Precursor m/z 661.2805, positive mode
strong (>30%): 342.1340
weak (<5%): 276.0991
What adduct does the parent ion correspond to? [2M+Na]+. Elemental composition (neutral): C17H22ClN3O. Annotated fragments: 342.1340 C17H22ClN3NaO+. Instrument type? Bruker timsTOF Pro 2. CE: 60 eV. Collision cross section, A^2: 244.6.
